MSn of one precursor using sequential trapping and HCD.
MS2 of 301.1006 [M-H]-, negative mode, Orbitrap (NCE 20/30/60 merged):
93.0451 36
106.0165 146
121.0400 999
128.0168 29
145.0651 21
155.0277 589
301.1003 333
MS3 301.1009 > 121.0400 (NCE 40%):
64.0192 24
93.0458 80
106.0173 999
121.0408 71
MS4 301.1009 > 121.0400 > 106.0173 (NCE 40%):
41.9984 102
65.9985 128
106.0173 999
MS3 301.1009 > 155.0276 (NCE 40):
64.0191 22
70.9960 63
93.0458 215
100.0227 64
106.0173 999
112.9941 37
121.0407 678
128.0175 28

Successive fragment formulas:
C16H17N2O2S- -(C10H10O)-> C6H7N2OS-
FORMULA: C16H18N2O2S
SMILES: CNC(=O)c1ccsc1NC(=O)Cc1ccc(C)cc1C
